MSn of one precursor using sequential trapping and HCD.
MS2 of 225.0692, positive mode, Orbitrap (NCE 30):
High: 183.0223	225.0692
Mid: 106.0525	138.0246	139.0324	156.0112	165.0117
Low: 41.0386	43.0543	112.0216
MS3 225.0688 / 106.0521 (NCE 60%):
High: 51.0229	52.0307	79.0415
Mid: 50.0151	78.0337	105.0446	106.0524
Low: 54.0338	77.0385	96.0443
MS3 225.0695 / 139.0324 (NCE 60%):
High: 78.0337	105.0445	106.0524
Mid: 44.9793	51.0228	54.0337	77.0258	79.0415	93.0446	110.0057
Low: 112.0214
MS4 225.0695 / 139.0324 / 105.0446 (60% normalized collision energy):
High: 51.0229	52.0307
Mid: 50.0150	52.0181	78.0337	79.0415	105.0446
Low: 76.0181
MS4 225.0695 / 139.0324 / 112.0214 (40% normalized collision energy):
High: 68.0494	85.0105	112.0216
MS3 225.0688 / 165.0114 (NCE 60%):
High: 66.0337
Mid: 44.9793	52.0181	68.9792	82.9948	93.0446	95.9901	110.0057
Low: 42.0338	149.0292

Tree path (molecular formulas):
C10H13N2O2S+, minus C4H6O2 gives C6H7N2S+, minus H2S gives C6H5N2+
C10H13N2O2S+, minus C4H6O2 gives C6H7N2S+, minus CHN gives C5H6NS+
C10H13N2O2S+, minus C3H8O gives C7H5N2OS+
ADDUCT	[M+H]+
FORMULA	C10H12N2O2S
SMILES	CC(C)c1nn(C)c2sc(C(=O)O)cc12
